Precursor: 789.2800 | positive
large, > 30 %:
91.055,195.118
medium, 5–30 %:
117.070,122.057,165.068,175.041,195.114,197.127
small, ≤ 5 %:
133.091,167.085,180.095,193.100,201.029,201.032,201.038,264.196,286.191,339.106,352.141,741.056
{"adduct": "[2M+H]+", "neutral_mass": "394.1351", "formula": "C22H22N2O3S", "smiles": "CC(CNS(=O)(=O)c1ccc(C(N)=O)cc1)(c1ccccc1)c1ccccc1", "instrument": "Bruker timsTOF Pro 2", "collision_energy": "60 eV", "ccs": "281.6"}
